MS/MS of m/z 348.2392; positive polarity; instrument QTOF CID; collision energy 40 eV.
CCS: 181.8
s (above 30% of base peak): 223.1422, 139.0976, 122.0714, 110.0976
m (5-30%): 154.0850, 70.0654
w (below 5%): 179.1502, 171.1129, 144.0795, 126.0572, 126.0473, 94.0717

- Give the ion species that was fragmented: [M+H]+
- What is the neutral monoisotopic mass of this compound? 347.2321
- Label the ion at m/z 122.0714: C6H8N3+
- Identify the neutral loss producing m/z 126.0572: C12H22N4
- Motif-indicating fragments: 70.0654 = pyrrolinium (proline/pyrrolidine immonium)
- Formula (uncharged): C18H29N5O2
- Hydrogen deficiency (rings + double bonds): 7
- 2D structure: CC(C)(C)OC(=O)N1C2CCC1CC(NC1CCCn3ncnc31)C2
